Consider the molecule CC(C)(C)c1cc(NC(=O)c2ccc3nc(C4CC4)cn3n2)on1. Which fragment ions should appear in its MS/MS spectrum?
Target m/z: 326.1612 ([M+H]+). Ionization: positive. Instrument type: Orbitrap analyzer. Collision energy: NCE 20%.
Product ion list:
ABUNDANT (over 30%): 326.1611 [C17H20N5O2+] 203.0928 [C10H11N4O+]
LESS ABUNDANT (5 to 30%): 204.0769 185.0822 [C10H9N4+] 243.0878 229.0723 270.0988 [C13H12N5O2+]
